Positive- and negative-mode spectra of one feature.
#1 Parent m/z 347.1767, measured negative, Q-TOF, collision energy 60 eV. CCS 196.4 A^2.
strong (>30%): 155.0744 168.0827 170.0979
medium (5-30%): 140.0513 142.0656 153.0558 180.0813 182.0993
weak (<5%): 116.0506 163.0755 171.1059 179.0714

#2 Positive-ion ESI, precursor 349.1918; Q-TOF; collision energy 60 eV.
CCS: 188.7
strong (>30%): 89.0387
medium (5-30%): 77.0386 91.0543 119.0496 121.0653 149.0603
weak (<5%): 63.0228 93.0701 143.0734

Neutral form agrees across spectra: 348.1840 from 347.1767 as [M-H]-, 348.1845 from 349.1918 as [M+H]+.
Formula	C22H24N2O2
Fragments	from the [M-H]- precursor, 180.0813 C13H10N-, 170.0979 C12H12N-, 168.0827 C12H10N-, 155.0744 C11H9N-, 142.0656 C10H8N-
Smiles	COCc1cccc(C(=O)N2CCC(c3cc4ccccc4[nH]3)CC2)c1
